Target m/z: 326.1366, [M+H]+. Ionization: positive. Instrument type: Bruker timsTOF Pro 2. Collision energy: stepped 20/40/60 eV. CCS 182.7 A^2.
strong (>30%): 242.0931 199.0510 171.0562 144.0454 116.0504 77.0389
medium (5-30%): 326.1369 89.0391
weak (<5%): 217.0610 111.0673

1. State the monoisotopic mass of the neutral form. 325.1287
2. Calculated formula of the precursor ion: C15H16N7O2+
3. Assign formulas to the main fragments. 242.0931 C13H12N3O2+; 199.0510 C11H7N2O2+; 171.0562 C10H7N2O+
4. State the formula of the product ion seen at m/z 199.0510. C11H7N2O2+
5. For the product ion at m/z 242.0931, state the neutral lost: C2H4N4
6. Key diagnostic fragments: 77.0389 = phenyl
7. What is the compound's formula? C15H15N7O2
8. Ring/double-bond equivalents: 12
9. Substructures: amide, benzene ring
10. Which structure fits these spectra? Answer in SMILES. c1(C(=O)NC(C)c2nnnn2C)cnc(Oc2ccccc2)cn1
